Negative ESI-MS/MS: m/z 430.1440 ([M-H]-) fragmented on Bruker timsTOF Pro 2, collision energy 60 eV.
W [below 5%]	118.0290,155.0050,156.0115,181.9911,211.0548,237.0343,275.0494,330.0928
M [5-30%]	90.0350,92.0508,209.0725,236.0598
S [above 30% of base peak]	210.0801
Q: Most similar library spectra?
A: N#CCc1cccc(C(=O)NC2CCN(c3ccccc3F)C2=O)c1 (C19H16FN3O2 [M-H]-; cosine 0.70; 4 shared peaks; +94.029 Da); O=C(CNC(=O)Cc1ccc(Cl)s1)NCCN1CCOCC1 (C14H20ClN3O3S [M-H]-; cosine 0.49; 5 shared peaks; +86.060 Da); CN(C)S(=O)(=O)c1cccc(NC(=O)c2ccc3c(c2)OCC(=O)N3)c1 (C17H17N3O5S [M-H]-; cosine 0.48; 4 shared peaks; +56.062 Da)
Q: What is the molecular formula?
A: C21H25N3O5S
Q: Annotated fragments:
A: 209.0725 C13H9N2O-; 92.0508 C6H6N-; 90.0350 C6H4N-
Q: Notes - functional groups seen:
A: amide, sulfonamide, carbamate, benzene ring
Q: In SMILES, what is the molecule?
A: CC(C)(C)OC(=O)Nc1ccc(C(=O)Nc2cccc(S(=O)(=O)NC3CC3)c2)cc1
